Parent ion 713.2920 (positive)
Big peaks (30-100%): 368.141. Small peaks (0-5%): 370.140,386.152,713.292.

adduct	[2M+Na]+
formula	C18H23N3O2S
instrument	Bruker timsTOF Pro 2
collision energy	20 eV
ccs	271.2
